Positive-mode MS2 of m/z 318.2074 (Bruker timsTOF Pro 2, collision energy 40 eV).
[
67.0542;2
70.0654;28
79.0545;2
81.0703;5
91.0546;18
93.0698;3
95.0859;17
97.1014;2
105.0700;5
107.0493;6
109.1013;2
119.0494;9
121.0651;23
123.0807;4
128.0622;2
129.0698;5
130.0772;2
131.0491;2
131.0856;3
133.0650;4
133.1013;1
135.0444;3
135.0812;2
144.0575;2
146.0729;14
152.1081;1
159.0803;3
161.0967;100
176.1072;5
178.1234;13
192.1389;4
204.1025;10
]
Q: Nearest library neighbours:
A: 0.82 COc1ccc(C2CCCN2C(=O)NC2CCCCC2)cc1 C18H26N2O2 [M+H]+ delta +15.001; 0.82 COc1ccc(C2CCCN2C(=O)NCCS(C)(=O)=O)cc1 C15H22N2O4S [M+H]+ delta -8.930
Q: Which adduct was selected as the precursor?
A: [M+H]+
Q: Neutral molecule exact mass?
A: 317.1991
Q: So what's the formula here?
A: C19H27NO3
Q: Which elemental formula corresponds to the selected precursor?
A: C19H28NO3+
Q: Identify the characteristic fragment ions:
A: 91.0546 = benzyl/tropylium; 70.0654 = pyrrolinium (proline/pyrrolidine immonium)
Q: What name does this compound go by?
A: 2-(1-hydroxycyclohexyl)-1-[2-(2-methoxyphenyl)pyrrolidin-1-yl]ethan-1-one
Q: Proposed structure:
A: C1CC(c2ccccc2OC)N(C(=O)CC2(O)CCCCC2)C1
